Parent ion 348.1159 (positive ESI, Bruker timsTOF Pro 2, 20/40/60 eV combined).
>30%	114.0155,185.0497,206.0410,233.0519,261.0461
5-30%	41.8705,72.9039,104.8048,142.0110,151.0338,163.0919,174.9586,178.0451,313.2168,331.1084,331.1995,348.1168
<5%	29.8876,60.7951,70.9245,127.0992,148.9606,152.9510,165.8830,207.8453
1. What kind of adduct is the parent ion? [M+H]+
2. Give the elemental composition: C17H15F2N3O3
3. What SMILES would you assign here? O=C(Nc1cccc(C(=O)N2CCOCC2)c1)c1ncc(F)cc1F
4. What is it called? 3,5-difluoro-N-[3-(morpholine-4-carbonyl)phenyl]pyridine-2-carboxamide
